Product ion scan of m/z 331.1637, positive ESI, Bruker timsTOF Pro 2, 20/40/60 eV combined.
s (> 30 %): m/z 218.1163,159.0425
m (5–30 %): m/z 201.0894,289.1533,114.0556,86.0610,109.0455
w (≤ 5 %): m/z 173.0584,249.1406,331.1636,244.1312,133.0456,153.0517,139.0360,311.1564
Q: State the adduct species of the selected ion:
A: [M+H]+
Q: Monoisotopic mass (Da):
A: 330.1555
Q: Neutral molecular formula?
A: C16H21F3N2O2
Q: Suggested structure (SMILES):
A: CC(=O)NC(C)C(=O)NCC(C)(C)c1cccc(C(F)(F)F)c1
Q: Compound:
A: 2-acetamido-N-{2-methyl-2-[3-(trifluoromethyl)phenyl]propyl}propanamide
